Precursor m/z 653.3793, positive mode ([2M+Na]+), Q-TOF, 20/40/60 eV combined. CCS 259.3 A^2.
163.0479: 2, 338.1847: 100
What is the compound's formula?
C18H25N3O2
Label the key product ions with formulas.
338.1847 C18H25N3NaO2+
Which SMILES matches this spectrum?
O=C(CNC(=O)NCC1(Cc2ccccc2)CCC1)NC1CC1
